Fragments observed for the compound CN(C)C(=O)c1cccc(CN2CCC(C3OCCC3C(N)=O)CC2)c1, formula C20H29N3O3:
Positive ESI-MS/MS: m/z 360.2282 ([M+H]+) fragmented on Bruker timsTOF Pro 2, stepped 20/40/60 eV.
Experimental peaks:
mz & Intensity % & Ion \\
360.229 & 100 & C20H30N3O3+ \\
119.050 & 77 & C8H7O+ \\
91.055 & 33 & C7H7+ \\
162.092 & 12 & C10H12NO+ \\
315.171 & 4 & C18H23N2O3+ \\
180.102 & 4 & C10H14NO2+ \\
343.202 & 3 & C20H27N2O3+ \\
152.108 & 3 & C9H14NO+ \\
Ion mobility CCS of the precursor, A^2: 185.0
